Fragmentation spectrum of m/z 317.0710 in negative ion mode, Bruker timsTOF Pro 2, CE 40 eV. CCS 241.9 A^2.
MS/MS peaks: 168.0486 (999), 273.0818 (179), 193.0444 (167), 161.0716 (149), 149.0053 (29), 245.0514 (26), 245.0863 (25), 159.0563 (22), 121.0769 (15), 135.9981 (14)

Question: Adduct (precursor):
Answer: [M-H]-
Question: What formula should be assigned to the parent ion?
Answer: C14H13N4O3S-
Question: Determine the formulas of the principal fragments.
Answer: 273.0818 C13H13N4OS-, 193.0444 C9H9N2OS-
Question: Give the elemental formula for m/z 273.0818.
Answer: C13H13N4OS-
Question: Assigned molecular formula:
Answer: C14H14N4O3S
Question: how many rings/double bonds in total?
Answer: 10
Question: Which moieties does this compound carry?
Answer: carboxylic acid, amide, piperidine, thiazole, pyrimidine
Question: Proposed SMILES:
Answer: C1CCC(C(=O)O)N(C(=O)c2csc(-c3ncccn3)n2)C1
